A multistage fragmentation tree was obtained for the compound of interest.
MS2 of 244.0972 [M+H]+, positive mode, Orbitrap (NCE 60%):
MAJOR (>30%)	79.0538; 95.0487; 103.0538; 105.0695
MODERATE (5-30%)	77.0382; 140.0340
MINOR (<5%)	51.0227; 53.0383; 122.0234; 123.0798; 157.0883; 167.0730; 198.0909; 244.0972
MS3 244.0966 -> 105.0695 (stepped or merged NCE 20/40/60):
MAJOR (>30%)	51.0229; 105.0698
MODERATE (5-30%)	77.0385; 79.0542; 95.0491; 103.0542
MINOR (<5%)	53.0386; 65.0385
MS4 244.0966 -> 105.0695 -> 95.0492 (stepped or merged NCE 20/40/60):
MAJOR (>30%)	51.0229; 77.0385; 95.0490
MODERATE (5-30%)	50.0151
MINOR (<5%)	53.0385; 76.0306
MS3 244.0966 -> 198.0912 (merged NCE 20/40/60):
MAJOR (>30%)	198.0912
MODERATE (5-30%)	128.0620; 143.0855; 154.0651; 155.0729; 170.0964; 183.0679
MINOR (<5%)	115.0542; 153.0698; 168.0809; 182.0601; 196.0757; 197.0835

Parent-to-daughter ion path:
C14H14NO3+ -(C6H5NO3)-> C8H9+
C14H14NO3+ -(CH2O2)-> C13H12NO+
formula: C14H13NO3
smiles: Cc1ccc(-n2cc(C(=O)O)ccc2=O)cc1C
